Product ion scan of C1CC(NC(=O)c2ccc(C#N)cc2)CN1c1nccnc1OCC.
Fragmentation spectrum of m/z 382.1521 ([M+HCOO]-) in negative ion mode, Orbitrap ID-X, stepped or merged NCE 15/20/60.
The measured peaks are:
(41.9983, 5.6) [CNO-]  (44.9978, 2.7)  (102.0349, 69.0) [C7H4N-]  (110.0360, 2.7) [C4H4N3O-]  (144.0456, 3.8) [C9H6NO-]  (145.0409, 4.5) [C8H5N2O-]  (146.0249, 3.3)  (185.0722, 3.1) [C11H9N2O-]  (336.1466, 100.0) [C18H18N5O2-].
